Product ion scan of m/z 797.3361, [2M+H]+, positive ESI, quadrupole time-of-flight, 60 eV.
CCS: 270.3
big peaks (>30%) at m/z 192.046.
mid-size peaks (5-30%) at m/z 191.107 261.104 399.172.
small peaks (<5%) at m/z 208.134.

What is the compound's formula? C22H23FN2O4
Fragment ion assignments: 399.172 C22H24FN2O4+; 208.134 C12H18NO2+; 192.046 C10H7FNO2+
Predicted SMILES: COc1ccc(OC)c(C2CCCN2C(=O)c2cc3c(cc2F)NC(=O)CC3)c1
